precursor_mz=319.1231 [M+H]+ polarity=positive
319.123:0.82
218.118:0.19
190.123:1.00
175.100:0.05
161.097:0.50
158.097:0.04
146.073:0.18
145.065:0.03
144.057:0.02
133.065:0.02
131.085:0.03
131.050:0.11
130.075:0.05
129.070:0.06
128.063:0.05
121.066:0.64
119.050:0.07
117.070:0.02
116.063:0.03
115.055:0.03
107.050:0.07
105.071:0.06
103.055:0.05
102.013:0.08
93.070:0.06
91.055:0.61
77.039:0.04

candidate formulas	C9H24Cl2N6S (-0.6 ppm), C15H18N4O2S (+2.4 ppm), C19H20ClFO (-9.0 ppm); 59 CHNOPSFCl formulas within 10 ppm
formula	C15H18N4O2S
precursor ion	C15H19N4O2S+
name	2-[2-(2-methoxyphenyl)pyrrolidin-1-yl]-N-(1,3,4-thiadiazol-2-yl)acetamide
smiles	COc1ccccc1C1CCCN1CC(=O)Nc1nncs1
instrument	Bruker timsTOF Pro 2
collision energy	stepped 20/40/60 eV
ccs	171.8
